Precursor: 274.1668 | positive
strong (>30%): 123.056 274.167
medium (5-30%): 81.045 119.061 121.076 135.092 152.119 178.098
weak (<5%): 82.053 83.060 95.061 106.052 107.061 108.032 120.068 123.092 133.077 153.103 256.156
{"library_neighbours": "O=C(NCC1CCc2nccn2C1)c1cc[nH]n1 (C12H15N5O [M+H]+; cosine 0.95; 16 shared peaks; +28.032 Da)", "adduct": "[M+H]+", "formula": "C14H19N5O", "fragments": "178.098 C9H12N3O+; 152.119 C8H14N3+; 135.092 C8H11N2+; 123.056 C6H7N2O+; 121.076 C7H9N2+", "smiles": "CCc1cc(C(=O)NCC2CCc3nccn3C2)[nH]n1", "instrument": "Bruker timsTOF Pro 2", "collision_energy": "20/40/60 eV combined", "ccs": "166.9"}
